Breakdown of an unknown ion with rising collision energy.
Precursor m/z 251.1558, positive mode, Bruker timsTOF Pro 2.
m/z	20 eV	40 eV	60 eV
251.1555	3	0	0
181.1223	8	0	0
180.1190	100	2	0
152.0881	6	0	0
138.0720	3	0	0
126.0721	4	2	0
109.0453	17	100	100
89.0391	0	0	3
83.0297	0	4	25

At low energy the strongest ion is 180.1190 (C11H15FN+), but at high energy 109.0453 (C7H6F+) outgrows it.
ADDUCT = [M+H]+
FORMULA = C14H19FN2O
SMILES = CC(N)C(=O)N(Cc1ccccc1F)C1CCC1
